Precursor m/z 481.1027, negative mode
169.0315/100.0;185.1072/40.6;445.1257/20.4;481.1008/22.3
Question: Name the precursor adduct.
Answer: [M+Cl]-
Question: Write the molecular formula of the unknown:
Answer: C22H26N2O4S2
Question: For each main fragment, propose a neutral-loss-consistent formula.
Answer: 445.1257 C22H25N2O4S2-
Question: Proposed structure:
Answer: CCc1ccc(S(=O)(=O)C2CS(=O)(=O)CC2NCCc2c[nH]c3ccccc23)cc1
Question: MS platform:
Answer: Orbitrap ID-X
Question: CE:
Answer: stepped or merged NCE 15/20/60
